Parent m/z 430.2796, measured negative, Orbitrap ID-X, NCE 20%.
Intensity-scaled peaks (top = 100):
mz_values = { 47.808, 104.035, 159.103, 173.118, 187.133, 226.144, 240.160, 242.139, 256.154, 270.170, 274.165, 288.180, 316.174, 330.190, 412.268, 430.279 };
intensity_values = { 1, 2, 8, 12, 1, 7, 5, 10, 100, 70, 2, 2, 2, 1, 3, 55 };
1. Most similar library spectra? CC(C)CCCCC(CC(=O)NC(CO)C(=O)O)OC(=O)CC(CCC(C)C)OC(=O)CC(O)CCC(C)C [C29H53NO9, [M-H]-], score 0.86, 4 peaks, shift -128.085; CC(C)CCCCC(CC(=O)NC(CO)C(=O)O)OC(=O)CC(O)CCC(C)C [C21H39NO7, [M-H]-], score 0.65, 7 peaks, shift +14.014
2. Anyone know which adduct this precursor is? [M-H]-
3. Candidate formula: C22H41NO7
4. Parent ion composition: C22H40NO7-
5. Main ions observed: 270.170 C14H24NO4-, 256.154 C13H22NO4-, 242.139 C12H20NO4-, 173.118 C9H17O3-, 159.103 C8H15O3-
6. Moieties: carboxylic acid; ester; amide; alcohol
7. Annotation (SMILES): C(CCC(CC(=O)NC(CO)C(=O)O)OC(=O)CC(O)CCC(C)CC)CC(C)C
